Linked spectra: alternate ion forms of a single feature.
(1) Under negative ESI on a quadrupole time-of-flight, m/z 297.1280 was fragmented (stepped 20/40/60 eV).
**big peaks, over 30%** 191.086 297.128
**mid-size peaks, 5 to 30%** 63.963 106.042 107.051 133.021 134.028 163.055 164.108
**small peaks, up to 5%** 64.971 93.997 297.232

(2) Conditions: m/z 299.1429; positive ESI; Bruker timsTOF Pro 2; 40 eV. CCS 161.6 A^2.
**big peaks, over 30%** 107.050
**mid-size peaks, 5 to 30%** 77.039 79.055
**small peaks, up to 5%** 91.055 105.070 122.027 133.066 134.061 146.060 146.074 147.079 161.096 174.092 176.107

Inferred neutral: 298.1353 from 297.1280 as [M-H]-; 298.1356 from 299.1429 as [M+H]+
{"formula": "C14H22N2O3S", "fragments": "from the [M-H]- precursor, 191.086 C7H15N2O2S-; 164.108 C10H14NO-; 163.055 C5H11N2O2S-; 133.021 C4H7NO2S-; 107.051 C7H7O-", "smiles": "CCN(C)S(=O)(=O)N(Cc1cccc(O)c1)CC1CC1"}
